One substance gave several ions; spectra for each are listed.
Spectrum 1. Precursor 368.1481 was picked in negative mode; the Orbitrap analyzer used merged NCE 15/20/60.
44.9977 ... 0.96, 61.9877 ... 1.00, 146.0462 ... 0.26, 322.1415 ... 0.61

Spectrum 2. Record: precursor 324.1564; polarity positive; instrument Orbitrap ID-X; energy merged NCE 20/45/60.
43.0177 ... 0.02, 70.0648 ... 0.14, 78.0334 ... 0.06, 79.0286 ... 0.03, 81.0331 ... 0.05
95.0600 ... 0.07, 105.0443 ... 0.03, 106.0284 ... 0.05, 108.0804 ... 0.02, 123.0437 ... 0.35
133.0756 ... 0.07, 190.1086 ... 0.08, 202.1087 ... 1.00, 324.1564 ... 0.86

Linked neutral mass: 323.1499 from 368.1481 as [M+HCOO]-; 323.1491 from 324.1564 as [M+H]+
Predicted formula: C16H17N7O. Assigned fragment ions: from the [M+HCOO]- precursor, 322.1415 C16H16N7O-. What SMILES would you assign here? O=C(NCc1nnc2ccc(N3CCCC3)nn12)c1ccncc1.
